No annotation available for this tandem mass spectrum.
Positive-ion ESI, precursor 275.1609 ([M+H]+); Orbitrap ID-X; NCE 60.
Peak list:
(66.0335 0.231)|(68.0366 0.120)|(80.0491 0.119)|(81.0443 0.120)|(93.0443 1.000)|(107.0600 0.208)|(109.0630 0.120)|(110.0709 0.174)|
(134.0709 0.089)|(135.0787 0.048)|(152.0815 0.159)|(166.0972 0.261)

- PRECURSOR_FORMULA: C13H19N6O+
- Annotation, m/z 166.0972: C8H12N3O+
- State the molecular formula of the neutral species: C13H18N6O
- SMILES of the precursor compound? COCc1nc(C)cc(N2CC(c3n[nH]c(C)n3)C2)n1
